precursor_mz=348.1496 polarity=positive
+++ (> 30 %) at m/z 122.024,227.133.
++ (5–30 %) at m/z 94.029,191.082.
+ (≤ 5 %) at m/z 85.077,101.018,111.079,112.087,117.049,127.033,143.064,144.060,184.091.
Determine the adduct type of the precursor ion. [M+H]+. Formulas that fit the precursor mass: C13H28ClFNO4P (-1.5 ppm), C11H16F3N9O (-1.9 ppm), C16H21N5O2S (+2.1 ppm), C18H22ClN3O2 (+6.5 ppm), C10H21ClF3N7O (-7.2 ppm); 65 CHNOPSFCl formulas within 10 ppm. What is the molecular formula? C16H21N5O2S. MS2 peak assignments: 227.133 C10H19N4S+; 191.082 C10H11N2O2+; 184.091 C8H14N3S+; 122.024 C6H4NO2+; 94.029 C5H4NO+. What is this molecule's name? 5-{4-[3-(2-methylpropyl)-1,2,4-thiadiazol-5-yl]piperazine-1-carbonyl}-1,2-dihydropyridin-2-one. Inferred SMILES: CC(C)Cc1nsc(N2CCN(C(=O)c3ccc(=O)[nH]c3)CC2)n1. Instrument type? Bruker timsTOF Pro 2. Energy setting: 40 eV. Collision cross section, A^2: 189.2.
